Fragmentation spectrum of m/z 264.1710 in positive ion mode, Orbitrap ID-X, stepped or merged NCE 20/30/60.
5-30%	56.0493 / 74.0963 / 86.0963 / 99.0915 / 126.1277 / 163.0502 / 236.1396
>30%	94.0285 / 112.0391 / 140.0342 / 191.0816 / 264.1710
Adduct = [M+H]+
Formula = C14H21N3O2
Groups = amide, tertiary amine, pyridine, pyrrolidine
Name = 6-[3-(diethylamino)pyrrolidine-1-carbonyl]-1,2-dihydropyridin-2-one
Smiles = CCN(CC)C1CCN(C(=O)c2cccc(=O)[nH]2)C1
